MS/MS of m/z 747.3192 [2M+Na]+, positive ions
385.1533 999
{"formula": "C19H23FN2O4", "instrument": "Bruker timsTOF Pro 2", "collision_energy": "20/40/60 eV combined", "ccs": "278.6"}
